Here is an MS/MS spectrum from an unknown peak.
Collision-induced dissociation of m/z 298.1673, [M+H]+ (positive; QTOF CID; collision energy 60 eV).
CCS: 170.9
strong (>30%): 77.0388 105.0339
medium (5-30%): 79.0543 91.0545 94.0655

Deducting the [M+H]+ adduct from the precursor gives 298.1673 - 1.0073 = 297.1600 Da.
19 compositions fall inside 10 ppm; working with C16H19N5O (+3.6 ppm; RDBE 10).
Main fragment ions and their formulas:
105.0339 C7H5O+, loss of C9H15N5; benzoyl
94.0655 C6H8N+, loss of C10H12N4O
79.0543 C6H7+, loss of C10H13N5O
77.0388 C6H5+, loss of C10H15N5O; phenyl
Which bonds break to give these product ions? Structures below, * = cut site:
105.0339 *C(=O)c1ccccc1
79.0543 *c1ccccc1
77.0388 *c1ccccc1
Candidate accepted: C=CCn1nnc(C2(NC(=O)c3ccccc3)CCCC2)n1, C16H19N5O.
